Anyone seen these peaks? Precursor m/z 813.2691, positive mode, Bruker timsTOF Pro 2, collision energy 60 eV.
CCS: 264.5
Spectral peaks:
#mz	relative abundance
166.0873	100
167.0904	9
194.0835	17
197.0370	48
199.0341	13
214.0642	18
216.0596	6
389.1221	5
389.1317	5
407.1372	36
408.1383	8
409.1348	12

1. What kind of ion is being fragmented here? [2M+H]+
2. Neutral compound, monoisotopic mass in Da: 406.1295
3. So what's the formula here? C20H23ClN2O5
4. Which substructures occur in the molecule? amide; imide; benzene ring; aryl chloride
5. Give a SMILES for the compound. O=C(CN1C(=O)C2CCCCC2C1=O)NCCc1cc(Cl)c2c(c1)OCCO2
